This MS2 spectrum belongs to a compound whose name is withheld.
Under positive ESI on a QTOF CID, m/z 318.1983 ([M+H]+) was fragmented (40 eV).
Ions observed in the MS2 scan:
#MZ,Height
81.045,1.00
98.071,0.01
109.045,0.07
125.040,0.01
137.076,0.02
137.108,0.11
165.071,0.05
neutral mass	317.1903
diagnostic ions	109.045 = fluorobenzyl
formula	C18H24FN3O
rdbe	8
smiles	CC(C)(C)n1cc(CNC2CCCOc3ccc(F)cc32)cn1
name	N-[(1-tert-butyl-1H-pyrazol-4-yl)methyl]-7-fluoro-2,3,4,5-tetrahydro-1-benzoxepin-5-amine
